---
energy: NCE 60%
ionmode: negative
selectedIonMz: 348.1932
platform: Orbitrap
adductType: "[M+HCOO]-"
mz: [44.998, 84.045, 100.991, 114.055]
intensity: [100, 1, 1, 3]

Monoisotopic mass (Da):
303.1947
What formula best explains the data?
C17H25N3O2
What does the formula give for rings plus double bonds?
7
Deduced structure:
Cc1cc(N2CCC(CNC(=O)C3CCOC3)CC2)ccn1
